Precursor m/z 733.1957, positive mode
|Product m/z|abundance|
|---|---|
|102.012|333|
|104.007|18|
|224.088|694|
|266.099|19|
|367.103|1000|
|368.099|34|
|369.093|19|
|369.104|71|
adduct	[2M+H]+
formula	C19H15FN4OS
rdbe	14
name	3-(5-fluoro-2-phenyl-1H-indol-3-yl)-N-(1,3,4-thiadiazol-2-yl)propanamide
smiles	O=C(CCc1c(-c2ccccc2)[nH]c2ccc(F)cc12)Nc1nncs1
instrument	Bruker timsTOF Pro 2
collision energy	20/40/60 eV combined
ccs	244.8
